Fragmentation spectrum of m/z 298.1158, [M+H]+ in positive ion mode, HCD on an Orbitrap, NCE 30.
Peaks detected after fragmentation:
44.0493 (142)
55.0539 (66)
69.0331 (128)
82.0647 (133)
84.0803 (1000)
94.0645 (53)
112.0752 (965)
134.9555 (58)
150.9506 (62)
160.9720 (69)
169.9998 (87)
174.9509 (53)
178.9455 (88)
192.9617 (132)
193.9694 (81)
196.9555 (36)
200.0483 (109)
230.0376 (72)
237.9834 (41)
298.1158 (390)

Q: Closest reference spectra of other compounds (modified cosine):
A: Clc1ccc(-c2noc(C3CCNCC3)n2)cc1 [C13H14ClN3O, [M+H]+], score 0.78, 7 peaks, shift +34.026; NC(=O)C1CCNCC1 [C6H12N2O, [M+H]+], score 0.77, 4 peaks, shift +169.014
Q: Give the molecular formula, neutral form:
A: C14H14F3N3O
Q: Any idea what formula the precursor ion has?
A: C14H15F3N3O+
Q: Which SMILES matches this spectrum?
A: CN1CCC(c2nc(-c3cccc(C(F)(F)F)c3)no2)C1
